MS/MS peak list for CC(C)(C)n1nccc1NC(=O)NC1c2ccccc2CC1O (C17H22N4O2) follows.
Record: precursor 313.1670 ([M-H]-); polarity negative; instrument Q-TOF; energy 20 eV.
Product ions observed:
No., M/Z, INTENSITY, annotation
1, 82.0415, 7, C3H4N3-
2, 138.1042, 13, C7H12N3-
3, 146.0611, 12, C9H8NO-
4, 156.0456, 2, C10H6NO-
5, 174.0561, 100, C10H8NO2-
6, 313.1665, 6, C17H21N4O2-
CCS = 181.2
